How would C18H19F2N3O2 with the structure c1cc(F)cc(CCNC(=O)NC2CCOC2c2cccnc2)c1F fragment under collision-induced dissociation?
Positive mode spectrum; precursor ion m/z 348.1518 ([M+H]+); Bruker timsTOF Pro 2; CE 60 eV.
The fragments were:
STRONG (above 30% of base peak) | 118.0654; 130.0655; 148.0759; 94.0657; 93.0578; 92.0501; 191.0818; 108.0448; 120.0812; 132.0686; 80.0502; 117.0578; 106.0657; 91.0548; 135.0923; 121.0454
Collision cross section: 174.0
